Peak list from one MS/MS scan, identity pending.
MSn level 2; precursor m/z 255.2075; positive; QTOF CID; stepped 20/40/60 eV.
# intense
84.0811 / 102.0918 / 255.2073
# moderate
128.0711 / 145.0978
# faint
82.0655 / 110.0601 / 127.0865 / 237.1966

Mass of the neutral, [M+H]+ basis: 255.2075 - 1.0073 = 254.2002 Da
We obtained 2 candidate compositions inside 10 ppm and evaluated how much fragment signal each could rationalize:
C14H26N2O2 +3.1 ppm, 100%
C7H23FN8O +9.2 ppm, 47%
Since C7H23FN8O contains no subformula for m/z 145.0978, and C14H26N2O2 yields C6H13N2O2+, the latter is preferred.
Fragments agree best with C14H26N2O2, which has 3 rings plus double bonds and a +3.1 ppm error.
Interpretation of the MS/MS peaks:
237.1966 C14H25N2O+, loss of water (H2O)
145.0978 C6H13N2O2+, loss of C8H14
128.0711 C6H10NO2+, loss of C8H17N
102.0918 C5H12NO+, loss of C9H15NO
84.0811 C5H10N+, loss of C9H17NO2; tetrahydropyridinium (piperidine type)
Annotated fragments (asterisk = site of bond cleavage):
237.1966 *C1CCCN(C(=O)NC2CCCC(C)CC2)C1
145.0978 *NC(=O)N1CCCC(O)C1
128.0711 *C(=O)N1CCCC(O)C1
102.0918 *N1CCCC(O)C1
Here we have 3-hydroxy-N-(4-methylcycloheptyl)piperidine-1-carboxamide, C14H26N2O2, whose SMILES is C1C(O)CCCN1C(=O)NC1CCCC(C)CC1.
